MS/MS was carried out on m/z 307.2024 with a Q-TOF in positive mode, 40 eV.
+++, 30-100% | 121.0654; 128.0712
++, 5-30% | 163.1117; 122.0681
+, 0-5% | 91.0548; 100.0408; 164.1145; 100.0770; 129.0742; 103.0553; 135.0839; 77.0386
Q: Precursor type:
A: [M+H]+
Q: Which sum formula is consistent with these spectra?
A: C17H26N2O3
Q: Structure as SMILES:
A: CCCOc1ccc(CNC(=O)N(C)C2CCOC2)c(C)c1
